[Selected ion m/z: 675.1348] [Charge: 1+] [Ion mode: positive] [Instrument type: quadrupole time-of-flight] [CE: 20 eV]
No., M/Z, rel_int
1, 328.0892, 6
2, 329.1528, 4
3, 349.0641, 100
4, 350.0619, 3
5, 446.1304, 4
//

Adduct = [2M+Na]+
Formula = C14H15FN2O4S
